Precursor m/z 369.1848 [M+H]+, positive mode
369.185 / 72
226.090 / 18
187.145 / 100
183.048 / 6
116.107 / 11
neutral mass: 368.1770
candidate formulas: C18H28N2O4S (+1.5 ppm), C17H31Cl2FN2O (-6.0 ppm), C11H20F4N10 (-9.0 ppm), C14H30FN4O2PS (-9.7 ppm); 65 CHNOPSFCl formulas within 10 ppm
formula: C18H28N2O4S
smiles: O=S(C)(=O)c1ccc(C(C)N(C)CC(=O)N2CC(C)OC(C)C2)cc1
instrument: Bruker timsTOF Pro 2
collision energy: 20 eV
ccs: 184.1
